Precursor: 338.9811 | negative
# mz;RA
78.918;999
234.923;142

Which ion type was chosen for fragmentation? [M-H]-. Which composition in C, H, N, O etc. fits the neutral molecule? C13H13BrN2O2S. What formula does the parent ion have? C13H12BrN2O2S-. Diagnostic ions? 78.918 = bromide. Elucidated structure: c1(Br)ccc(S(=O)(=O)NCc2ccncc2)c(C)c1. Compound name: 4-bromo-2-methyl-N-[(pyridin-4-yl)methyl]benzene-1-sulfonamide. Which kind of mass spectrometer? Bruker timsTOF Pro 2. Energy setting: 60 eV. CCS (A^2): 272.8.
